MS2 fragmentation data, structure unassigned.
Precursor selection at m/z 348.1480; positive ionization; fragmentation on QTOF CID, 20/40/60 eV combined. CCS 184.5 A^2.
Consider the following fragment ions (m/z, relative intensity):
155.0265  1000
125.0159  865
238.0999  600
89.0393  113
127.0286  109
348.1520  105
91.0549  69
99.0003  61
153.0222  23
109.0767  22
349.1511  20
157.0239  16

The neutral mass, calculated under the [M+H]+ assumption, is 348.1480 - 1.0073 = 347.1407 Da.
formula_candidates=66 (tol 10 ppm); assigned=C18H22ClN3O2; error=+1.9 ppm; rdbe=9
Assigned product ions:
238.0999 C13H17ClNO+, loss of C5H6N2O
155.0265 C8H8ClO+, loss of C10H15N3O
125.0159 C7H6Cl+, loss of C11H17N3O2; chlorobenzyl
99.0003 C5H4Cl+, loss of C13H19N3O2
91.0549 C7H7+, loss of C11H16ClN3O2; benzyl/tropylium
89.0393 C7H5+, loss of C11H18ClN3O2
Suggested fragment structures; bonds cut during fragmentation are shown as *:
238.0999 *C1(NCc2cc(Cl)ccc2OC)CCCC1
155.0265 *Cc1cc(Cl)ccc1OC
125.0159 *Cc1cc(Cl)ccc1*
On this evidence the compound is N-[(5-chloro-2-methoxyphenyl)methyl]-1-(5-cyclopropyl-1,2,4-oxadiazol-3-yl)cyclopentan-1-amine (C18H22ClN3O2), SMILES COc1ccc(Cl)cc1CNC1(c2noc(C3CC3)n2)CCCC1.
